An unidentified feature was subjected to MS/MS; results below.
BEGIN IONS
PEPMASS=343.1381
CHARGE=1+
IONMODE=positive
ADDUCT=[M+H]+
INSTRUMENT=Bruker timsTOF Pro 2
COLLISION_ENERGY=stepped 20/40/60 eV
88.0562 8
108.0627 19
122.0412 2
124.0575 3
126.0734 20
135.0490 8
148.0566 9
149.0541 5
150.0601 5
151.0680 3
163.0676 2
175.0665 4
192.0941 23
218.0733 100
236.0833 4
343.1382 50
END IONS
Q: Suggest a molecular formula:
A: C15H17F3N4O2
Q: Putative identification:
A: 3-(2,2-difluoroethyl)-1-[1-(3-fluorophenyl)-5-methyl-1H-pyrazol-3-yl]-3-(2-hydroxyethyl)urea
Q: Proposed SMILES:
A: Cc1cc(NC(=O)N(CCO)CC(F)F)nn1-c1cccc(F)c1
